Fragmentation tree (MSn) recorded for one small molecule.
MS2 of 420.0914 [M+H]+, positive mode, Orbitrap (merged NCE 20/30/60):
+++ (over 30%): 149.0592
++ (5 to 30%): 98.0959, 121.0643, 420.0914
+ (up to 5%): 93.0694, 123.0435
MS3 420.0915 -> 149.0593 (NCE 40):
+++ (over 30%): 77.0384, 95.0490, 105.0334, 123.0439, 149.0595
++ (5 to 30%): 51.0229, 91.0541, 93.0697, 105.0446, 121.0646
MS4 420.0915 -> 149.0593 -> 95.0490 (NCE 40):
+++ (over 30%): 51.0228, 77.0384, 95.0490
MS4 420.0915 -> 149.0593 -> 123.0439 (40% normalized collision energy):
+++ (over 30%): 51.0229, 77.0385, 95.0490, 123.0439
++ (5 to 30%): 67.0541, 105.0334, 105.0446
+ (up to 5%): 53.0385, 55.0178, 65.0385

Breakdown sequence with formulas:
C19H23BrN3O3+ -(C10H14BrN3O)-> C9H9O2+ -(C3H2O)-> C6H7O+
C19H23BrN3O3+ -(C10H14BrN3O)-> C9H9O2+ -(C2H2)-> C7H7O2+
Molecular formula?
C19H22BrN3O3
In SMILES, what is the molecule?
Brc1cnc(OCC2CCCN(Cc3ccc4c(c3)OCCO4)C2)nc1
